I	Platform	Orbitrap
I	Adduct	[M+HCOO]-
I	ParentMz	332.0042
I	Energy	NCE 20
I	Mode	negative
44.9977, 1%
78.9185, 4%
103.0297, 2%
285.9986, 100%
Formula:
C13H10BrN3
Notable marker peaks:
78.9185 = bromide
What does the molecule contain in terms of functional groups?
nitrile; benzene ring; pyridine; aryl bromide
Structure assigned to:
5-[(3-Bromophenyl)methylamino]pyridine-2-carbonitrile
Connectivity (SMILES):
N(Cc1cccc(Br)c1)c1ccc(C#N)nc1
